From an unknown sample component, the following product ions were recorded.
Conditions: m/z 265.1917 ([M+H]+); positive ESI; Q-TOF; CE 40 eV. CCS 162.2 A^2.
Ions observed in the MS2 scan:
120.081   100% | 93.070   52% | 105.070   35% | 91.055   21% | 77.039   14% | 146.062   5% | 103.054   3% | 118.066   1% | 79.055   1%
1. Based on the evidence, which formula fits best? C15H24N2O2
2. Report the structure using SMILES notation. CCOCc1ccccc1CNC(=O)NC(C)CC
